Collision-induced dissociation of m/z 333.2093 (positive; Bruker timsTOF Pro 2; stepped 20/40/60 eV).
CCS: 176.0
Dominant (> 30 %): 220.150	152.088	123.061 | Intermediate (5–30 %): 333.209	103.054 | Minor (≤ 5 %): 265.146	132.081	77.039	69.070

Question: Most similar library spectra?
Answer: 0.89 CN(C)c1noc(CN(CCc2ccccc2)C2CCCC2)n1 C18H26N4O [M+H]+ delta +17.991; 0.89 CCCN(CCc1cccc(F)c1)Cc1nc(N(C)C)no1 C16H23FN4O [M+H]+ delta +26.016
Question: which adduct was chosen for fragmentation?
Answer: [M+H]+
Question: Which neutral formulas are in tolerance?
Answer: C20H29ClN2 (+0.3 ppm), C18H25FN4O (+2.4 ppm), C8H26F2N10S (-3.1 ppm); 22 CHNOPSFCl formulas within 10 ppm
Question: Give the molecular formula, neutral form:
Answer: C18H25FN4O
Question: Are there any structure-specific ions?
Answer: 77.039 = phenyl
Question: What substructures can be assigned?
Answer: tertiary amine, benzene ring, aryl fluoride
Question: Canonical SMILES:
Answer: CN(C)c1noc(CN(CCc2cccc(F)c2)C2CCCC2)n1
